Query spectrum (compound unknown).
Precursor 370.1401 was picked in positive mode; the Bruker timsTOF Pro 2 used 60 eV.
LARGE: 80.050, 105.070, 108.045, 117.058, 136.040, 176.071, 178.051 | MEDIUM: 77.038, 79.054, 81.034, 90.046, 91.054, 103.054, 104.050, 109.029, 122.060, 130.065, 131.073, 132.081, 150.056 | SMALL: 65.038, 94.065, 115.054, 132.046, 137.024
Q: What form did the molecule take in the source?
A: [M+H]+
Q: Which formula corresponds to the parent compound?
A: C19H19N3O5
Q: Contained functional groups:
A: amide, phenol, carbamate, benzene ring
Q: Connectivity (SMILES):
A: CC(=O)Nc1ccc(O)c(C(=O)NCc2cccc(N3CCOC3=O)c2)c1
Q: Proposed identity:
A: 5-acetamido-2-hydroxy-N-{[3-(2-oxo-1,3-oxazolidin-3-yl)phenyl]methyl}benzamide
